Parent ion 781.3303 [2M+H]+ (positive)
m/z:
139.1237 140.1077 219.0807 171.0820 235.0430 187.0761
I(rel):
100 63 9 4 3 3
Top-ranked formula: C20H26N2O4S. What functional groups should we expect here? lactam, sulfonamide, benzene ring. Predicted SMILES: CCOc1ccc(S(=O)(=O)NCC(C)N2CCCCC2=O)c2ccccc12. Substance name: 4-ethoxy-N-[2-(2-oxopiperidin-1-yl)propyl]naphthalene-1-sulfonamide. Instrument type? Bruker timsTOF Pro 2. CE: 60 eV. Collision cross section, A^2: 276.1.
